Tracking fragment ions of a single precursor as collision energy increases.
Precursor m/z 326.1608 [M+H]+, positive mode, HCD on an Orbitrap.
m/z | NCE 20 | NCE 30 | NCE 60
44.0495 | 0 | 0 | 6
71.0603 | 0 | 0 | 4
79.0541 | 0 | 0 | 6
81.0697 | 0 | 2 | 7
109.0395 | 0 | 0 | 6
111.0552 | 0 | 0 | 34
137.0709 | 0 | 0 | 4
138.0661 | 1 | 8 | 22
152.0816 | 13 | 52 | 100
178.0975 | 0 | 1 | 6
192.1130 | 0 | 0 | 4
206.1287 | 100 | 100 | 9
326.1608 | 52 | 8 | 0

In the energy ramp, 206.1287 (C11H16N3O+) starts as the base peak and 152.0816 (C7H10N3O+) ends as it.
fragments	206.1287 C11H16N3O+, 152.0816 C7H10N3O+, 138.0661 C6H8N3O+, 111.0552 C5H7N2O+
formula	C17H19N5O2
smiles	COc1cc(N2CCCC(COc3cc(C#N)ccn3)C2)ncn1
name	2-{[1-(6-methoxypyrimidin-4-yl)piperidin-3-yl]methoxy}pyridine-4-carbonitrile
